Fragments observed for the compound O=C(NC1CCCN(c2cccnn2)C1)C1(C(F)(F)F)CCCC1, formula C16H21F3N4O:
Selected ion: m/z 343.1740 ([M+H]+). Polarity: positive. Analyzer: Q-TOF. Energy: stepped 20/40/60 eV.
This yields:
| ProductMz | Int. |
| ----- | ----- |
| 81.0454 | 3 |
| 96.0565 | 2 |
| 97.0455 | 8 |
| 108.0562 | 18 |
| 117.0513 | 9 |
| 120.0562 | 5 |
| 134.0718 | 14 |
| 162.1032 | 42 |
| 248.1262 | 7 |
| 343.1757 | 100 |
